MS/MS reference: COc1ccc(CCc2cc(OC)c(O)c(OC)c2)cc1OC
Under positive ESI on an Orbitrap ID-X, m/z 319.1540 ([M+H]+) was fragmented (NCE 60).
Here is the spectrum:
79.0540:29%[C6H7+] 91.0540:69%[C7H7+] 93.0696:29%[C7H9+] 95.0489:23%[C6H7O+] 103.0540:47%[C8H7+] 105.0697:45%[C8H9+]
107.0489:25%[C7H7O+] 119.0489:18%[C8H7O+] 120.0568:20%[C8H8O+] 121.0646:44%[C8H9O+] 133.0647:24%[C9H9O+] 134.0725:35%[C9H10O+]
135.0439:36%[C8H7O2+] 150.0674:100%[C9H10O2+] 151.0387:12%[C8H7O3+] 151.0752:67%[C9H11O2+] 165.0910:41%[C10H13O2+] 166.0624:25%[C9H10O3+]
167.0703:12%[C9H11O3+]
